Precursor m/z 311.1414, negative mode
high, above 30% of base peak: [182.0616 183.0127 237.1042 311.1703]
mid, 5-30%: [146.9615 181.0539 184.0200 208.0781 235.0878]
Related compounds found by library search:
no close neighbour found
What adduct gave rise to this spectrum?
[M-H]-
Neutral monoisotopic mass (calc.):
312.1474
Formulas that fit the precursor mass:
C9H25N6O2PS (-3.4 ppm), C10H25ClN6OS (-3.9 ppm), C18H20N2O3 (+4.1 ppm), C16H22F2N2S (+4.8 ppm); 19 CHNOPSFCl formulas within 5 ppm
Molecular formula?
C18H20N2O3
Structural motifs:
carboxylic acid, amide, tertiary amine, benzene ring, piperazine
Structure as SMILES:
OC(=O)CCN1CCN(C(=O)c2cccc3ccccc23)CC1
Instrument:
Orbitrap ID-X
Collision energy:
NCE 45%
